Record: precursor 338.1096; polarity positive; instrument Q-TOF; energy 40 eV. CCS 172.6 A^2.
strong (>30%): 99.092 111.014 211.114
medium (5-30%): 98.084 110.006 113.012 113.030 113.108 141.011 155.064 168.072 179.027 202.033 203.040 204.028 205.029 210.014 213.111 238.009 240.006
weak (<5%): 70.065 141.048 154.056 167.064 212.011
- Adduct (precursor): [M+H]+
- What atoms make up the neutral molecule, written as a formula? C16H20ClN3OS
- Precursor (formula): C16H21ClN3OS+
- Structural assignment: CC1CN(Cc2csc(COc3ccc(Cl)cc3)n2)CCN1
